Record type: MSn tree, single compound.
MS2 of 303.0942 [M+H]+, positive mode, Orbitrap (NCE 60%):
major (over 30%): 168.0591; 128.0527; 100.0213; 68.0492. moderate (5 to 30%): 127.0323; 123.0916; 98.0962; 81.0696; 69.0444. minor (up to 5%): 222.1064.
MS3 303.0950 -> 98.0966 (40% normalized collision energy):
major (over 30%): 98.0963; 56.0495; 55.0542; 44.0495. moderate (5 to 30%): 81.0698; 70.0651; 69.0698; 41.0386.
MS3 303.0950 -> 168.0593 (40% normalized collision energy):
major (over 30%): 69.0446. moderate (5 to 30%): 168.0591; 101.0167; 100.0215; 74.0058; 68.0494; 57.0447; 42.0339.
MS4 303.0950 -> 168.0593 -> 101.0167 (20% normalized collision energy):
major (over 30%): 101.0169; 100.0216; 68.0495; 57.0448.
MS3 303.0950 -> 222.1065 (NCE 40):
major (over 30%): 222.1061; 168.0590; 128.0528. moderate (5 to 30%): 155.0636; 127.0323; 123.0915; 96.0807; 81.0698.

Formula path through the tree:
C11H19N4O2S2+ -(C5H7N3O2S2)-> C6H12N+
C11H19N4O2S2+ -(C4H9NO2S)-> C7H10N3S+ -(C4H5N)-> C3H5N2S+
C11H19N4O2S2+ -(H3NO2S)-> C11H16N3S+
1. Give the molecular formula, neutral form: C11H18N4O2S2
2. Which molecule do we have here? [1-(3-cyclopropyl-1,2,4-thiadiazol-5-yl)piperidin-3-yl]methanesulfonamide
3. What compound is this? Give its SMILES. NS(=O)(=O)CC1CCCN(c2nc(C3CC3)ns2)C1
